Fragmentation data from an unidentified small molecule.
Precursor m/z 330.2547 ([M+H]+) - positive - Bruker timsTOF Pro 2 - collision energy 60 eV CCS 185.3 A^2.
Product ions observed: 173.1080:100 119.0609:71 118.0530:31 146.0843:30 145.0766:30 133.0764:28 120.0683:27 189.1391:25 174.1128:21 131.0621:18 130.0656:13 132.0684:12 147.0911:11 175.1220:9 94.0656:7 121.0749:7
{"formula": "C20H31N3O", "smiles": "O=C(CNc1ccccc1N1CCCCC1)NC1CCCCCC1"}
